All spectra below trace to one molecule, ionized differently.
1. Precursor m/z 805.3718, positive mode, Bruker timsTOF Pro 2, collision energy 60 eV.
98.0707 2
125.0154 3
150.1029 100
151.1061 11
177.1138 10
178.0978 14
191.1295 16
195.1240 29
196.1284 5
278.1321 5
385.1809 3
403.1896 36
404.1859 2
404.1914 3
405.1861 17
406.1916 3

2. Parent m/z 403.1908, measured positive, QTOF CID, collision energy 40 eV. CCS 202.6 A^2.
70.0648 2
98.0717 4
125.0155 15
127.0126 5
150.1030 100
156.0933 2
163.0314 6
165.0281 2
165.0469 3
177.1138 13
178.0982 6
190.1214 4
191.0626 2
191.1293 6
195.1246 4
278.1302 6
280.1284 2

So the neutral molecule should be 402.1823 from 805.3718 as [2M+H]+, 402.1835 from 403.1908 as [M+H]+.
{"formula": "C21H27ClN4O2", "fragments": "from the [2M+H]+ precursor, 403.1896 C21H28ClN4O2+; 195.1240 C9H15N4O+; 191.1295 C10H15N4+; 178.0978 C9H12N3O+; 150.1029 C8H12N3+", "smiles": "Cn1ccc(N2CCCC(NCC3(c4ccc(Cl)cc4)CCOCC3)C2=O)n1"}
